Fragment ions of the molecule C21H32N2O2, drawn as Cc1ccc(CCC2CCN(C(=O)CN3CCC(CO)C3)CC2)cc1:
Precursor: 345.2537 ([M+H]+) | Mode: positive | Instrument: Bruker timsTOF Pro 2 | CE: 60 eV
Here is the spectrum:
DOMINANT [30-100%]	114.092 [C6H12NO+]
INTERMEDIATE [5-30%]	71.049 [C4H7O+]; 84.081 [C5H10N+]; 96.081 [C6H10N+]
MINOR [0-5%]	83.073 [C5H9N+]
Ion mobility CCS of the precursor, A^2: 198.6
